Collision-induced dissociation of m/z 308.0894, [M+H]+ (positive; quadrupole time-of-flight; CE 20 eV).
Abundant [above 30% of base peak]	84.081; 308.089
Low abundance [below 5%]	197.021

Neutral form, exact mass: 307.0813
Formula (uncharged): C14H17N3OS2
Determine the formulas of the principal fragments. 84.081 C5H10N+
SMILES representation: Cc1ccc(-c2csc(NC(=O)C3CCCN3C)n2)s1
